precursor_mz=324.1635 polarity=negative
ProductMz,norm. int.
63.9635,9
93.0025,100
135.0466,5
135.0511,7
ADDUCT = [M-H]-
CANDIDATE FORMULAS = C17H27NO3S (-1.2 ppm), C10H27N7OS2 (-3.3 ppm), C14H28FNO4S (-4.7 ppm), C14H29Cl2N3O (+6.2 ppm), C13H27NO8 (-8.9 ppm); 27 CHNOPSFCl formulas within 10 ppm
FORMULA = C17H27NO3S
FRAGMENTS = 93.0025 C2H5O2S-, 63.9635 O2S-
SMILES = Cc1ccccc1C(C)(C)CNC(=O)C(C)S(=O)(=O)C(C)C
NAME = N-[2-methyl-2-(2-methylphenyl)propyl]-2-(propane-2-sulfonyl)propanamide
INSTRUMENT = Bruker timsTOF Pro 2
COLLISION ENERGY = 40 eV
CCS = 178.4
